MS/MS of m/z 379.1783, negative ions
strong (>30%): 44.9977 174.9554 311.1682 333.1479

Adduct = [M+HCOO]-
Formula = C20H22N4O
Smiles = c12ccc(C(=O)N(CCC)C3CCc4ccccc4C3)cn1cnn2
Instrument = Orbitrap ID-X
Collision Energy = NCE 20%
